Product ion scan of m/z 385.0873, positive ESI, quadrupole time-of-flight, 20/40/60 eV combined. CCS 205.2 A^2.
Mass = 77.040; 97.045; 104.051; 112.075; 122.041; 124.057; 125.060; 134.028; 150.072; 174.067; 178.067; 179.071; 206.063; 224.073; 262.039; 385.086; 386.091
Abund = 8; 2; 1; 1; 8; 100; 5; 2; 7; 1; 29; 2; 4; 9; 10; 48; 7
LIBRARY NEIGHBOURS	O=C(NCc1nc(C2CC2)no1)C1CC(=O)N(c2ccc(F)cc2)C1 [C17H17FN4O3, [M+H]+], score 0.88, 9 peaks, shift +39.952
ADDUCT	[M+H]+
CANDIDATE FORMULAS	C16H17FN2O6S (+2.3 ppm), C12H16N8O3S2 (+3.5 ppm), C12H17FN2O11 (-4.2 ppm), C25H11F3O (+10.0 ppm); 192 CHNOPSFCl formulas within 10 ppm
FORMULA	C16H17FN2O6S
PRECURSOR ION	C16H18FN2O6S+
SMILES	C(=O)(C1CC(=O)N(c2ccccc2F)C1)N1CCS(=O)(=O)CC1C(=O)O
